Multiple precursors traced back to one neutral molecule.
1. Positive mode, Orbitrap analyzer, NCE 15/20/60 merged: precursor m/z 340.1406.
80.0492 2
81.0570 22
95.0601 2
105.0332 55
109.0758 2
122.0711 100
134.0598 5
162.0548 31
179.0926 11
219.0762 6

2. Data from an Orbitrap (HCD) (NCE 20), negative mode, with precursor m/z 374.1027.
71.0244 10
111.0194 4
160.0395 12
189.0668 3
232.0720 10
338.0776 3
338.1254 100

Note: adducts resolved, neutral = 339.1333 from 340.1406 as [M+H]+; 339.1333 from 374.1027 as [M+Cl]-.
FORMULA: C17H17N5O3
FRAGMENTS: from the [M+Cl]- precursor, 338.1254 C17H16N5O3-; 189.0668 C10H9N2O2-; 111.0194 C4H3N2O2-
SMILES: C(=O)(NCC(=O)NCc1nc(-c2cccn2C)no1)c1ccccc1
